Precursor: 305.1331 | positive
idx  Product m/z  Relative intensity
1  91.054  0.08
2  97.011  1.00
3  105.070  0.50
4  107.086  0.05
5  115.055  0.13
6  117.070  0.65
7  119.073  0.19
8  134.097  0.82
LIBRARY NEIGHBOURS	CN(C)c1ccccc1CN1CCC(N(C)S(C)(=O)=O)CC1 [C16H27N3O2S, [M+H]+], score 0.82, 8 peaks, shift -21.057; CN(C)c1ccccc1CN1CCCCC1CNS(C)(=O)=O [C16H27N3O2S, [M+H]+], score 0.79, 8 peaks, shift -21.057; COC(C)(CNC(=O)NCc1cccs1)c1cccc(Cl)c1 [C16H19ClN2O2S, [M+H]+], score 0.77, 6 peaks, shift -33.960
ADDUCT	[M+H]+
NEUTRAL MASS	304.1245
CANDIDATE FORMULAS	C13H18F6O (-1.2 ppm), C7H22FN6O2PS (+3.8 ppm), C16H20N2O2S (+4.2 ppm); 21 CHNOPSFCl formulas within 5 ppm
FORMULA	C16H20N2O2S
FRAGMENTS	134.097 C9H12N+; 117.070 C9H9+; 97.011 C5H5S+
DIAGNOSTIC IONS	91.054 = benzyl/tropylium
SMILES	COC(CNC(=O)NCc1cccs1)c1ccccc1C
INSTRUMENT	Orbitrap ID-X
COLLISION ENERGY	NCE 60
